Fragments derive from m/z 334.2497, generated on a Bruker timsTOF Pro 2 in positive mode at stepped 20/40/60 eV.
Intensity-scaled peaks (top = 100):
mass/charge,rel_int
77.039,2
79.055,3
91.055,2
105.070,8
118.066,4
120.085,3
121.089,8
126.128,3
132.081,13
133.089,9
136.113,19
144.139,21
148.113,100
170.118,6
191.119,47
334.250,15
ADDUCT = [M+H]+
NEUTRAL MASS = 333.2416
PRECURSOR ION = C19H32N3O2+
FORMULA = C19H31N3O2
GROUPS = alcohol, aniline nitrogen, urea, benzene ring, piperidine
SMILES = CCC1(CO)CCN(C(=O)NCc2ccc(C)cc2N(C)C)CC1
